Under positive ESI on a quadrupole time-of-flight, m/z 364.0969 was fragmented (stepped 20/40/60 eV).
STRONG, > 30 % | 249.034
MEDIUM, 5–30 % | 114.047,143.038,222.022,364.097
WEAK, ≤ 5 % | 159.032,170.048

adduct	[M+H]+
formula	C16H17N3O5S
smiles	O=S(C)(=O)c1ccccc1-n1cc(C(=O)N2CCCC2C(=O)O)cn1
